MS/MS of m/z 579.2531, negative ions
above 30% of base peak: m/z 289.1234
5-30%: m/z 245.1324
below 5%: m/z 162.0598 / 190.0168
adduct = [2M-H]-
neutral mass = 290.1300
formula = C12H22N2O4S
precursor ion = C24H43N4O8S2-
rdbe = 3
smiles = O=C(O)C1CCN(S(=O)(=O)N2CCCCCC2)CC1
instrument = Bruker timsTOF Pro 2
collision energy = 40 eV
ccs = 227.9
